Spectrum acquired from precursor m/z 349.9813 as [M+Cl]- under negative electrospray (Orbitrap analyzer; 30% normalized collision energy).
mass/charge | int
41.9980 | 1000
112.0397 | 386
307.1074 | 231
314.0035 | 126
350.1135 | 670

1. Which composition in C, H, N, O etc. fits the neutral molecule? C12H14INO
